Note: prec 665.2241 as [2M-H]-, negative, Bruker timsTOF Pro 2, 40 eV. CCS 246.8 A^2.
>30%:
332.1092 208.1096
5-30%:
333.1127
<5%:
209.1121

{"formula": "C13H20FN3O4S", "precursor_ion": "C26H39F2N6O8S2-", "fragments": "208.1096 C10H14N3O2-", "smiles": "Cc1nc(C2CCCN(S(=O)(=O)CCCF)C2)[nH]c1C(=O)O", "name": "2-[1-(3-fluoropropanesulfonyl)piperidin-3-yl]-4-methyl-1H-imidazole-5-carboxylic acid"}
